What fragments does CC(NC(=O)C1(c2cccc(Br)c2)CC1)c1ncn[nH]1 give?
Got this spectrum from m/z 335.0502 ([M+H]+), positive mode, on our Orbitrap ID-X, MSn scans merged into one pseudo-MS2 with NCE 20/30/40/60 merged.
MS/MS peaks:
43.0291:3
54.0338:2 "C3H4N+"
63.0229:8
65.0386:10
89.0386:18
96.0556:15 "C4H6N3+"
115.0542:87 "C9H7+"
116.0619:100 "C9H8+"
194.9806:10 "C9H8Br+"
222.9757:17 "C10H8BrO+"
335.0507:10 "C14H16BrN4O+"
